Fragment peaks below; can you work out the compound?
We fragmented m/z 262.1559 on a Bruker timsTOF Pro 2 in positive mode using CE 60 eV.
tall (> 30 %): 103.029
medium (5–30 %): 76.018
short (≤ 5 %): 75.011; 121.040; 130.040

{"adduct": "[M+H]+", "neutral_mass": "261.1477", "formula": "C14H19N3O2", "rdbe": "7", "smiles": "CC(C)(C)CC(CO)NC(=O)c1ccc(C#N)cn1"}
